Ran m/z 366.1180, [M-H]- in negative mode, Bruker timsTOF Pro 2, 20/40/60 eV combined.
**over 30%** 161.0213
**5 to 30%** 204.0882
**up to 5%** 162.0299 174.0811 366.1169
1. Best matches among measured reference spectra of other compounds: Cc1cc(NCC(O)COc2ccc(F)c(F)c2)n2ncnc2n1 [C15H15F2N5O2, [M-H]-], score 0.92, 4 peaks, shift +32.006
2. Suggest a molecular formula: C16H16F3N5O2
3. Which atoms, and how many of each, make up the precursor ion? C16H15F3N5O2-
4. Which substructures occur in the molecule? alcohol; benzene ring; pyrimidine; trifluoromethyl
5. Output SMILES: Cc1cc(NCC(O)COc2cccc(C(F)(F)F)c2)n2ncnc2n1
6. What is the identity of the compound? 1-({5-methyl-[1,2,4]triazolo[1,5-a]pyrimidin-7-yl}amino)-3-[3-(trifluoromethyl)phenoxy]propan-2-ol
